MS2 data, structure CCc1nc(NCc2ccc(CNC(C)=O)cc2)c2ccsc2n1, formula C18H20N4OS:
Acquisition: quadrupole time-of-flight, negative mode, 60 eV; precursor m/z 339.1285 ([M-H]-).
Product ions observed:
# Big peaks [> 30 %]
89.015 147.997 [C6H2N3S-]
# Mid-size peaks [5–30 %]
81.976 107.991 121.993 123.001 178.045 [C8H8N3S-] 280.091 [C16H14N3S-]
